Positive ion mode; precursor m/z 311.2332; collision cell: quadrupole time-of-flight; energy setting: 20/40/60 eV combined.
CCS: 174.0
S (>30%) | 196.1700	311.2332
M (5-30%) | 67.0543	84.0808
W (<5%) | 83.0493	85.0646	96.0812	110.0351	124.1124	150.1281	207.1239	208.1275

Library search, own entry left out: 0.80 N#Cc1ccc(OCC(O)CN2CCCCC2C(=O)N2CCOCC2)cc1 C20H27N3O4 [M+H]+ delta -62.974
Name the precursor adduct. [M+H]+
So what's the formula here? C17H30N2O3
Write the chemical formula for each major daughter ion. 196.1700 C12H22NO+; 150.1281 C10H16N+; 85.0646 C5H9O+; 84.0808 C5H10N+; 67.0543 C5H7+
Identify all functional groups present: amide; tertiary amine; piperidine; morpholine
Structure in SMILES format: CCOC1CC(CN2CCCCC2C(=O)N2CCOCC2)C1
